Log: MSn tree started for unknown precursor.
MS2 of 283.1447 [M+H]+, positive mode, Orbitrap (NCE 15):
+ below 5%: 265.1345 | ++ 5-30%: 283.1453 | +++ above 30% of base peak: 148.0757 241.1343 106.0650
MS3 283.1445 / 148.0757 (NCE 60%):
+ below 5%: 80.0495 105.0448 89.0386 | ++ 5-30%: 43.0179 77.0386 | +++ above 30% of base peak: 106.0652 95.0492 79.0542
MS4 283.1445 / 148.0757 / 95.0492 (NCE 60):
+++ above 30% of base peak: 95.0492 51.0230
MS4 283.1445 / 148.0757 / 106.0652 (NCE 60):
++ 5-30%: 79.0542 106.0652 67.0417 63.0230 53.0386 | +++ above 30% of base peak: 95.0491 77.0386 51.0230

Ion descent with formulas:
C17H19N2O2+, minus C8H9NO gives C9H10NO+, minus C3H3N gives C6H7O+
C17H19N2O2+, minus C8H9NO gives C9H10NO+, minus C2H2O gives C7H8N+
Composition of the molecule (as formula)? C17H18N2O2. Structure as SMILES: CC(=O)Nc1ccc(Cc2ccc(NC(C)=O)cc2)cc1. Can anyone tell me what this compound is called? 4',4''-Methylenebis(acetanilide).
